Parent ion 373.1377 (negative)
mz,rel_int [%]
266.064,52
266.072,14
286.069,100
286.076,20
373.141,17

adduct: [M-H]-
candidate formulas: C14H26Cl2F2N4O (-0.5 ppm), C17H21F3N2O4 (-1.0 ppm), C14H30O7S2 (+4.5 ppm), C12H25ClF2N6OS (-4.6 ppm), C19H22N2O6 (-7.5 ppm); 104 CHNOPSFCl formulas within 10 ppm
formula: C17H21F3N2O4
fragments: 286.069 C13H11F3NO3-
smiles: O=C(CCC(=O)N1CCOCC1)NCc1cccc(OCC(F)(F)F)c1
instrument: Bruker timsTOF Pro 2
collision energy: 20 eV
ccs: 185.6
